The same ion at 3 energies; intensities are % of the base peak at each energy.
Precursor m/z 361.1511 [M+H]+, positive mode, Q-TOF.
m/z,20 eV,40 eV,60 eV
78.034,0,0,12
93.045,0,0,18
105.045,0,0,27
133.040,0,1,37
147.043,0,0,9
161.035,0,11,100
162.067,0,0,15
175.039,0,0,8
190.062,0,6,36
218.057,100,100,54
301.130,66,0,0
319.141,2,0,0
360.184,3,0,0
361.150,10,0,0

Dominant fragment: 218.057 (C10H8N3O3+) at low energy, 161.035 (C8H5N2O2+) at high energy.
Assign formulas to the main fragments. 301.130 C15H17N4O3+, 218.057 C10H8N3O3+, 190.062 C9H8N3O2+, 162.067 C8H8N3O+, 161.035 C8H5N2O2+, 78.034 C5H4N+. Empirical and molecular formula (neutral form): C17H20N4O5. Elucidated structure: CC(=O)OC1CCN(C(=O)c2cnc3c(c2)c(=O)n(C)c(=O)n3C)CC1.
